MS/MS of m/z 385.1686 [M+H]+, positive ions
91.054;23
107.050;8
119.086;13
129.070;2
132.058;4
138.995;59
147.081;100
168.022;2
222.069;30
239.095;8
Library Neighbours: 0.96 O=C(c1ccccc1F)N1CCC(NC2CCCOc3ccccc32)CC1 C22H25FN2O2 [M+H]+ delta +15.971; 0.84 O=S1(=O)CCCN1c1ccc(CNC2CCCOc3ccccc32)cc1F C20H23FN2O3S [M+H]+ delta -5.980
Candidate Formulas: C22H25ClN2O2 (+2.3 ppm), C17H25ClF4N2O (+5.6 ppm), C16H24N4O7 (-8.3 ppm); 94 CHNOPSFCl formulas within 10 ppm
Formula: C22H25ClN2O2
Fragments: 222.069 C12H13ClNO+, 147.081 C10H11O+, 138.995 C7H4ClO+, 119.086 C9H11+, 91.054 C7H7+
Diagnostic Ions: 91.054 = benzyl/tropylium
Smiles: O=C(c1ccccc1Cl)N1CCC(NC2CCCOc3ccccc32)CC1
Name: 1-(2-chlorobenzoyl)-N-(2,3,4,5-tetrahydro-1-benzoxepin-5-yl)piperidin-4-amine
Instrument: Bruker timsTOF Pro 2
Collision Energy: 40 eV
Ccs: 184.8
